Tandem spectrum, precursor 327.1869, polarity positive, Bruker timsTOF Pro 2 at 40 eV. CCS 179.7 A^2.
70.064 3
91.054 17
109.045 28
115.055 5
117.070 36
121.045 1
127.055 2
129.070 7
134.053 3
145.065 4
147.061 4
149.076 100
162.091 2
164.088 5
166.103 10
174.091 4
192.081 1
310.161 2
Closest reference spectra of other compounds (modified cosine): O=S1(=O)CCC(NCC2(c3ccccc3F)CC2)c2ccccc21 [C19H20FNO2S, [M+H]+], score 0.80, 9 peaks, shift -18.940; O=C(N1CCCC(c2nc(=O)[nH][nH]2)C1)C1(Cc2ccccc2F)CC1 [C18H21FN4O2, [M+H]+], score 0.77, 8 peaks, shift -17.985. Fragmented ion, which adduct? [M+H]+. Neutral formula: C20H23FN2O. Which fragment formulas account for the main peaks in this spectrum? 149.076 C10H10F+; 117.070 C9H9+; 109.045 C7H6F+. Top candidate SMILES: NC(CCC(=O)N1CCCC1c1ccc(F)cc1)c1ccccc1.
